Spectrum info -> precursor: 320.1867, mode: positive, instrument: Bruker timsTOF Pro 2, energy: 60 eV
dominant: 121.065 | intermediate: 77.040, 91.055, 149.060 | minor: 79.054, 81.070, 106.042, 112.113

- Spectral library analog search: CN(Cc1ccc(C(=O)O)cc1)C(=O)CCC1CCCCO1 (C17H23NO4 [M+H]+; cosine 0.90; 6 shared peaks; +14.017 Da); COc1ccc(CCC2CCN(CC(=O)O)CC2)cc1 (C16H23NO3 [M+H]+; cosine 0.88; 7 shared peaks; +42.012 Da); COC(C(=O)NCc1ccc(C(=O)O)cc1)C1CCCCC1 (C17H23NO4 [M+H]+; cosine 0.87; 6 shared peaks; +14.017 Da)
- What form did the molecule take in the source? [M+H]+
- What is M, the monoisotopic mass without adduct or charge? 319.1784
- Which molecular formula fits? C18H25NO4
- Top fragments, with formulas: 149.060 C9H9O2+; 121.065 C8H9O+; 91.055 C7H7+; 77.040 C6H5+
- Going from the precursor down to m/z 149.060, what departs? C9H17NO2
- Anything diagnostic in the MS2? 91.055 = benzyl/tropylium, 77.040 = phenyl
- SMILES: COc1ccc2c(c1)OCC2CC(=O)N(C)CC1CCCC1O
